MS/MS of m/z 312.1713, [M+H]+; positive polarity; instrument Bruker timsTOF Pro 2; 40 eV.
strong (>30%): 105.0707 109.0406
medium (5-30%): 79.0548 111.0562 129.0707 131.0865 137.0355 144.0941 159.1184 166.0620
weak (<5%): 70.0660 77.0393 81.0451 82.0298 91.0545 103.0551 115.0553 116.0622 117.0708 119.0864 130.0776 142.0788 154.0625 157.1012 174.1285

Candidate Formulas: C15H22FN3O3 (-1.6 ppm), C9H23FN7O2P (+1.7 ppm), C18H21N3O2 (+2.1 ppm), C14H27ClFNO3 (-7.5 ppm); 26 CHNOPSFCl formulas within 10 ppm
Formula: C18H21N3O2
Groups: amide; methoxy; benzene ring; pyrrolidine; pyrimidine
Smiles: COc1nccc(C(=O)N2CCCC2Cc2ccc(C)cc2)n1
